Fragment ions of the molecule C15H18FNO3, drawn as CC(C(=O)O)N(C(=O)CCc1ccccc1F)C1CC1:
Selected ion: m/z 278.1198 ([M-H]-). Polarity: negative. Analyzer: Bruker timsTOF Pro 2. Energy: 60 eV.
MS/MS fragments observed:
73.029=20 = C3H5O2-
95.030=100 = C6H4F-
116.050=9
157.066=6
Ion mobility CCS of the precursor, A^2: 165.0
